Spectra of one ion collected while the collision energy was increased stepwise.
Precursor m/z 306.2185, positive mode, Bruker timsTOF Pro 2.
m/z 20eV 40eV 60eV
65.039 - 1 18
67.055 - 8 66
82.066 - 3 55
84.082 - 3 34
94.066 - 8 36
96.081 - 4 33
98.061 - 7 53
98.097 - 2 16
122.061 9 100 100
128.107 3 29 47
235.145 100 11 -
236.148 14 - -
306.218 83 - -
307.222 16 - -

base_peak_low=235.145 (C13H19N2O2+); base_peak_high=122.061 (C7H8NO+)
adduct: [M+H]+
formula: C17H27N3O2
smiles: COC1CC(CN2CCCC2)N(Cc2ncc(C3CC3)o2)C1
